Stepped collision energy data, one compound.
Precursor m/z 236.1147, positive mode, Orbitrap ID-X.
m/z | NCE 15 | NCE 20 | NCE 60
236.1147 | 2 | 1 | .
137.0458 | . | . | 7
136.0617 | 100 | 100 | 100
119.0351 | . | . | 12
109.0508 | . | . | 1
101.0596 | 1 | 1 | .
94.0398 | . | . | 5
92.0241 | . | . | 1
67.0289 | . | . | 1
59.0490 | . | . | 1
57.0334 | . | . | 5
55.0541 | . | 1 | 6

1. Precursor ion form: [M+H]+
2. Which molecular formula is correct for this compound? C10H13N5O2
3. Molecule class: Purine 2,3-dideoxyribonucleosides
4. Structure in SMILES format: Nc1ncnc2c1ncn2C1CCC(CO)O1
5. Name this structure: 2',3'-Dideoxyadenosine
